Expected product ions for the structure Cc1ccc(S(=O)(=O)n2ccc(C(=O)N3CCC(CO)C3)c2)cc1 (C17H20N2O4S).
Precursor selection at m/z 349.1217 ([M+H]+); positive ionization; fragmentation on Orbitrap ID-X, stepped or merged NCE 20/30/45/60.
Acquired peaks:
MID-SIZE PEAKS, 5-30%: 105.0571	128.0702 [C6H10NO2+] | BIG PEAKS, 30-100%: 91.0539 [C7H7+]	109.0645	145.0884	155.0159 [C7H7O2S+]	248.0372 [C12H10NO3S+]	349.1200 [C17H21N2O4S+]
